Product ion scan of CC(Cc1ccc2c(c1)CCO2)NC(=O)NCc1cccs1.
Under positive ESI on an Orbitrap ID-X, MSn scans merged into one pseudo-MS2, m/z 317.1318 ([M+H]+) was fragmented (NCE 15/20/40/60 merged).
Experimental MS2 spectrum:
77.0385	7	C6H5+
79.0541	10	C6H7+
91.0541	6	C7H7+
95.0491	6
97.0104	23	C5H5S+
103.0541	7	C8H7+
105.0698	11	C8H9+
133.0647	73	C9H9O+
161.0960	100	C11H13O+
178.1226	12	C11H16NO+
204.1019	46	C12H14NO2+
317.1320	11	C17H21N2O2S+
